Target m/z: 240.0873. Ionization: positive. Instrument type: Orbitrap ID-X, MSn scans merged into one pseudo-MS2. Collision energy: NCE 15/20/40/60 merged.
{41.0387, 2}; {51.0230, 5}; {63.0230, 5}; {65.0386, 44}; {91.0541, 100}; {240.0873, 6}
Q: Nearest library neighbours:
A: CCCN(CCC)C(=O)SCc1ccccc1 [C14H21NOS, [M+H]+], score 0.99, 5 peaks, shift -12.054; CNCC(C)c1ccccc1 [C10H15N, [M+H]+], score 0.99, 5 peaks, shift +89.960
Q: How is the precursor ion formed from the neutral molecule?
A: [M+H]+
Q: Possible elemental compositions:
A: C8H14FNO6 (-2.1 ppm), C7H9F4N5 (+2.6 ppm), C11H13NO5 (+2.7 ppm), C9H15F2NO2S (+3.6 ppm); 6 CHNOPSFCl formulas within 5 ppm
Q: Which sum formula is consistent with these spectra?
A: C11H13NO5
Q: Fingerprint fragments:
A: 91.0541 = benzyl/tropylium
Q: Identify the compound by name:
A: Dl-tboa
Q: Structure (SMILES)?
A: c1(COC(C(=O)O)C(N)C(=O)O)ccccc1
